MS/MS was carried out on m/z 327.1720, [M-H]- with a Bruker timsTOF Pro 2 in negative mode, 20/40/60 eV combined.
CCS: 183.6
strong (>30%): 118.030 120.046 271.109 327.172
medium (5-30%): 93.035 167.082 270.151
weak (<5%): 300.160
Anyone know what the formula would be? C19H24N2O3. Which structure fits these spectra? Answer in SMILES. CC1(C)CC(NC(=O)CC2(C#N)CCOCC2)c2ccccc2O1.
